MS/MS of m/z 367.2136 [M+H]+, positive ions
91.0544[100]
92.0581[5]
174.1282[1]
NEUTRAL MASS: 366.2056
CANDIDATE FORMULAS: C18H35FO2S2 (+0.2 ppm), C21H26N4O2 (+2.0 ppm), C11H24F2N10O2 (+3.1 ppm), C13H27FN6O5 (+9.9 ppm); 42 CHNOPSFCl formulas within 10 ppm
FORMULA: C21H26N4O2
PRECURSOR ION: C21H27N4O2+
FRAGMENTS: 91.0544 C7H7+
DIAGNOSTIC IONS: 91.0544 = benzyl/tropylium
NAME: N-(1-benzylpiperidin-4-yl)-2-cyclopropyl-N-methyl-6-oxo-1,6-dihydropyrimidine-4-carboxamide
SMILES: C(=O)(c1cc(=O)[nH]c(C2CC2)n1)N(C)C1CCN(Cc2ccccc2)CC1
INSTRUMENT: Bruker timsTOF Pro 2
COLLISION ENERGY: 60 eV
CCS: 194.4
